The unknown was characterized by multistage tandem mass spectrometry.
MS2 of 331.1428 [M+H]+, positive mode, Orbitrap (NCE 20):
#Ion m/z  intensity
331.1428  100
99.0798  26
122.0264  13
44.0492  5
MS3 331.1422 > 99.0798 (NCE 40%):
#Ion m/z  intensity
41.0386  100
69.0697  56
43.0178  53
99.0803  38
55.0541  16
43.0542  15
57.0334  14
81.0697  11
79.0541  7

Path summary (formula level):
C13H23N4O4S+ -(C7H12N4O3S)-> C6H11O+
{"formula": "C13H22N4O4S", "smiles": "CN(CC(=O)Nc1cnn(CC2CCOCC2)c1)S(C)(=O)=O"}
